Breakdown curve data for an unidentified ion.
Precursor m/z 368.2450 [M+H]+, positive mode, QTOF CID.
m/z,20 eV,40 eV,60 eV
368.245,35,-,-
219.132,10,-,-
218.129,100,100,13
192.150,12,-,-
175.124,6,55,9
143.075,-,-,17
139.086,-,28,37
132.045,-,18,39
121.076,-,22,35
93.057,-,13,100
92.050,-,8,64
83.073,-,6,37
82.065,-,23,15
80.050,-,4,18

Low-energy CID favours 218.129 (C12H16N3O+), whereas high-energy CID favours 93.057 (C6H7N+).
Anyone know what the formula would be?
C21H29N5O
SMILES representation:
CN(C)Cc1cccc(NC(=O)NC2CCN(Cc3ccccn3)CC2)c1
